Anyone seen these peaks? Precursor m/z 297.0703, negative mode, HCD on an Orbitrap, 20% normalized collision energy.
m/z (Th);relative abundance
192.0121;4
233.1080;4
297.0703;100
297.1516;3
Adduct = [M-H]-
Candidate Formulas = C16H14N2O2S (-0.1 ppm), C8H15F5N2O2S (+0.5 ppm), C11H15ClN6S (+2.8 ppm); 25 CHNOPSFCl formulas within 5 ppm
Formula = C16H14N2O2S
Fragments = 192.0121 C9H6NO2S-
Smiles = Cc1ccccc1NS(=O)(=O)c1cccc2ncccc12
